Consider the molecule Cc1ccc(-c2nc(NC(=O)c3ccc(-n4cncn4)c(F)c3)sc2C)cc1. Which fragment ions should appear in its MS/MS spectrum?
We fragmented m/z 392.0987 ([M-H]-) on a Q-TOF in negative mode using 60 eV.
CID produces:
98.0022 (Intensität 4)
115.0305 (Intensität 87)
134.0414 (Intensität 17)
140.0247 (Intensität 9) <C8H2N3->
142.0410 (Intensität 31) <C8H4N3->
159.0359 (Intensität 3)
160.0304 (Intensität 4)
162.0468 (Intensität 49) <C8H5FN3->
167.0351 (Intensität 9) <C9H3N4->
187.0419 (Intensität 53) <C9H4FN4->
188.0240 (Intensität 3)
230.0478 (Intensität 100)
CCS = 201.6
